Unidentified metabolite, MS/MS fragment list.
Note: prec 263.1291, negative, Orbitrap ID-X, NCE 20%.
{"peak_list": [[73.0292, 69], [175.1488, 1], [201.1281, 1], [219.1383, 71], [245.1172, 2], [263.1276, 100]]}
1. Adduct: [M-H]-
2. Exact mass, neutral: 264.1362
3. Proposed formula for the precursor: C15H19O4-
4. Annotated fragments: 219.1383 C14H19O2-; 73.0292 C3H5O2-
5. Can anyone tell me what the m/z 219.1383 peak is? C14H19O2-
6. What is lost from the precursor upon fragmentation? CO2 (carbon dioxide) to 219.1383
7. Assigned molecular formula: C15H20O4
8. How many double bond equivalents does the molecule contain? 6
9. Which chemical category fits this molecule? Lipids and lipid-like molecules > Prenol lipids > Terpene lactones
10. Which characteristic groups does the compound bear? carboxylic acid, lactone
11. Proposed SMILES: CC1=CC2OC(=O)C(C)C2CCC(C(=O)O)=CCC1
